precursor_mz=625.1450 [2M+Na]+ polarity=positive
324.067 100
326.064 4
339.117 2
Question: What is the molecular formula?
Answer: C16H15NO3S
Question: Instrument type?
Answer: Bruker timsTOF Pro 2
Question: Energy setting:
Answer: 20 eV
Question: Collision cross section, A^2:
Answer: 225.3
